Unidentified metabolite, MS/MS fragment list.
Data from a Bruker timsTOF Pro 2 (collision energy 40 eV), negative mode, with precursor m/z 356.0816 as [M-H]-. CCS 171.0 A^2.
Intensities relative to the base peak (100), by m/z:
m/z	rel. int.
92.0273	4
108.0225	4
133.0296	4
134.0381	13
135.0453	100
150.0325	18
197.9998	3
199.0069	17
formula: C15H19NO7S
smiles: COCC1(C(=O)O)CCCN1S(=O)(=O)c1cccc2c1OCCO2
